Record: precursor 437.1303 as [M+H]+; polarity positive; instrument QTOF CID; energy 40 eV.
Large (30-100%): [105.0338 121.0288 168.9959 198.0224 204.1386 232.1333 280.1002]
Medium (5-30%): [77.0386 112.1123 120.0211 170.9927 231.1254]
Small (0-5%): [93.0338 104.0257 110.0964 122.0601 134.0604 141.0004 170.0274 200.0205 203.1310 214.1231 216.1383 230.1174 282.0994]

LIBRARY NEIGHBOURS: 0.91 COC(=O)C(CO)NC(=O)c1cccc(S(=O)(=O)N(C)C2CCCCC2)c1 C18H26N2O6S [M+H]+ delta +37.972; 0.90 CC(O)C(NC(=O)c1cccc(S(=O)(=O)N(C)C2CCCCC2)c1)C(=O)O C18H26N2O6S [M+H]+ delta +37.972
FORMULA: C21H25ClN2O4S
SMILES: COc1ccc(Cl)cc1NC(=O)c1cccc(S(=O)(=O)N(C)C2CCCCC2)c1
